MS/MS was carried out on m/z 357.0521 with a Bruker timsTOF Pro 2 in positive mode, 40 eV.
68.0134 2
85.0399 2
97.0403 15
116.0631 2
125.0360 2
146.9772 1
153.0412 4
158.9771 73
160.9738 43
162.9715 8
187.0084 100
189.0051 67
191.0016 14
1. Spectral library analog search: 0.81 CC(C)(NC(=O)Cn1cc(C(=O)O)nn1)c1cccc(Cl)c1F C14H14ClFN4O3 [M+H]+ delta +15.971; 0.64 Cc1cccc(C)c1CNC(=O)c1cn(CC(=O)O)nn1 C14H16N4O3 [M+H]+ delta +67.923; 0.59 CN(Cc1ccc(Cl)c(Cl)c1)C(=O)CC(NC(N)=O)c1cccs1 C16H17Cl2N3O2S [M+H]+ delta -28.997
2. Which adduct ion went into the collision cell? [M+H]+
3. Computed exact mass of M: 356.0443
4. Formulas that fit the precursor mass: C11H17ClN2O7S (+0.9 ppm), C14H14Cl2N4O3 (+1.5 ppm), C9H12F3N6O2PS (+4.5 ppm), C13H19F2O3PS2 (-9.3 ppm), C19H14Cl2N2O (-9.8 ppm); 163 CHNOPSFCl formulas within 10 ppm
5. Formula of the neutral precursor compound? C14H14Cl2N4O3
6. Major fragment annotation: 187.0084 C9H9Cl2+; 153.0412 C5H5N4O2+
7. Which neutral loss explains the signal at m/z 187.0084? C5H6N4O3
8. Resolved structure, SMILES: CC(C)(NC(=O)Cn1cc(C(=O)O)nn1)c1ccc(Cl)c(Cl)c1
9. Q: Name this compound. 1-({[2-(3,4-dichlorophenyl)propan-2-yl]carbamoyl}methyl)-1H-1,2,3-triazole-4-carboxylic acid
